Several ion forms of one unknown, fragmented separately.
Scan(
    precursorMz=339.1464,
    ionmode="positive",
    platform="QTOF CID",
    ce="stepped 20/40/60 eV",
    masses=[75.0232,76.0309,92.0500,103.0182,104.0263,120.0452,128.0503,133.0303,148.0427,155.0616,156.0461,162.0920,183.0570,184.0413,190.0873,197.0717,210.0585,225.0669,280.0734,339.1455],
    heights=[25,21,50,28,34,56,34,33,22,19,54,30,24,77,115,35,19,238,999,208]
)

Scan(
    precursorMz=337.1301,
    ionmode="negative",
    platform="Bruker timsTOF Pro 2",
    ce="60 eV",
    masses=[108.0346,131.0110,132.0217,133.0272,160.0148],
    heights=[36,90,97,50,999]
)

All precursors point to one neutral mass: 338.1391 from 339.1464 as [M+H]+, 338.1374 from 337.1301 as [M-H]-.
{"formula": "C18H18N4O3", "fragments": "from the [M-H]- precursor, 160.0148 C7H2N3O2-; 132.0217 C6H2N3O-", "smiles": "CCCNC(=O)c1cccc(C(=O)Nc2cnc3onc(C)c3c2)c1"}
